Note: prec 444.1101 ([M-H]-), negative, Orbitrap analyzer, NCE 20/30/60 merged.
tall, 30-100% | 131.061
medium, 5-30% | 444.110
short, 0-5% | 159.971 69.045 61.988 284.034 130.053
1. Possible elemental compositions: C14H22ClF2N5O7 (-0.5 ppm), C20H21Cl2N7O (-2.4 ppm), C14H27N3O9S2 (-3.4 ppm), C16H22F3NO10 (-5.0 ppm), C12H27ClF3N5O3S2 (-5.0 ppm); 131 CHNOPSFCl formulas within 5 ppm
2. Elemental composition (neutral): C20H21Cl2N7O
3. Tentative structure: n1(-c2ccc(C)cc2)nnnc1CN1CCN(C(=O)Nc2ccc(Cl)c(Cl)c2)CC1
